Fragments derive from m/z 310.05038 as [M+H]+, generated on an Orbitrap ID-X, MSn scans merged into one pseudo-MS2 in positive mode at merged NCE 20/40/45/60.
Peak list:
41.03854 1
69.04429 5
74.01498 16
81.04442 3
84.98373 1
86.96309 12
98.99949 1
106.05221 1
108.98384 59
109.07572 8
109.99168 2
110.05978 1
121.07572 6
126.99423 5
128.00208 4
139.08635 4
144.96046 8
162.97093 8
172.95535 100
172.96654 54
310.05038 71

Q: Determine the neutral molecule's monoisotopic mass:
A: 309.0436
Q: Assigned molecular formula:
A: C14H13Cl2N3O
Q: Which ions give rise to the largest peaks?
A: 172.95535 C7H3Cl2O+, 144.96046 C6H3Cl2+, 121.07572 C7H9N2+, 109.07572 C6H9N2+, 108.98384 C6H2Cl+, 74.01498 C6H2+, 69.04429 C3H5N2+
Q: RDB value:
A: 9
Q: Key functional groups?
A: amide, benzene ring, imidazole, aryl chloride
Q: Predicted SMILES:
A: c1cc(Cl)cc(Cl)c1C(=O)N1CC(Cn2ccnc2)C1
